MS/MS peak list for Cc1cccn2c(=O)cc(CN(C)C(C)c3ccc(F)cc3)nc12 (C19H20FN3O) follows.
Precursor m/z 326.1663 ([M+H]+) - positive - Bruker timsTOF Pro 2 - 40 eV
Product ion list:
strong (>30%): 103.055 123.061 [C8H8F+] 161.072 [C9H9N2O+] 173.072 [C10H9N2O+]
medium (5-30%): 77.039 96.045 145.076 [C9H9N2+] 204.114 [C11H14N3O+]
